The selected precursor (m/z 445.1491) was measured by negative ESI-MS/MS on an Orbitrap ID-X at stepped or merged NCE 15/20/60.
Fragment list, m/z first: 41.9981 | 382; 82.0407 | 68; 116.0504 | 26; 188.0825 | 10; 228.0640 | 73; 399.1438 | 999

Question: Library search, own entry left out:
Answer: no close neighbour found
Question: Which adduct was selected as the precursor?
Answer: [M+HCOO]-
Question: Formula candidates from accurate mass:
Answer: C21H19F3N4O (-0.5 ppm), C20H26F2O4S (-2.7 ppm), C19H24F3N2O2P (-4.6 ppm); 67 CHNOPSFCl formulas within 5 ppm
Question: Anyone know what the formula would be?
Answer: C21H19F3N4O
Question: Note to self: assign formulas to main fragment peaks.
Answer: 399.1438 C21H18F3N4O-, 228.0640 C11H9F3NO-, 82.0407 C3H4N3-, 41.9981 CNO-
Question: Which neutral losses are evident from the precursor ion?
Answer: CH2O2 (formic acid from the adduct) to 399.1438
Question: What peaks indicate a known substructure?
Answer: 41.9981 = cyanate
Question: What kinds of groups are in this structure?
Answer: amide, benzene ring, trifluoromethyl
Question: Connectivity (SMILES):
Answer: Cc1nc(C(NC(=O)C2CC2c2ccc(C(F)(F)F)cc2)c2ccccc2)n[nH]1
